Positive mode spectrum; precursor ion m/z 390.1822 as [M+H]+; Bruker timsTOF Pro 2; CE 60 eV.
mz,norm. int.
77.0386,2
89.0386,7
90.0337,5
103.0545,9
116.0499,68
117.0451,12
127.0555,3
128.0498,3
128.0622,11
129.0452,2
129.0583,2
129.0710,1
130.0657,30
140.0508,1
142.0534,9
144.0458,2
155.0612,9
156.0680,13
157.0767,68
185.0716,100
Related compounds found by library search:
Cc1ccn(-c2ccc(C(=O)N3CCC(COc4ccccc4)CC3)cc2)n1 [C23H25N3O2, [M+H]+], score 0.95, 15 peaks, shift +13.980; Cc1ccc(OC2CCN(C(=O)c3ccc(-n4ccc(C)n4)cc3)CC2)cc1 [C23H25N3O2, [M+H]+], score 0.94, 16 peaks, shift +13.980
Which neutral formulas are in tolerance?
C23H23N3O3 (+2.5 ppm), C15H22F3N7O2 (-9.7 ppm), C11H20F5N9O (+9.8 ppm); 91 CHNOPSFCl formulas within 10 ppm
Suggest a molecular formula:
C23H23N3O3
Best-matching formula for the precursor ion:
C23H24N3O3+
Best-matching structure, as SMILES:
C1CC(C(=O)O)(c2ccccc2)CCN1C(=O)c1ccc(-n2nccc2C)cc1
Best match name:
1-[4-(5-methyl-1H-pyrazol-1-yl)benzoyl]-4-phenylpiperidine-4-carboxylic acid
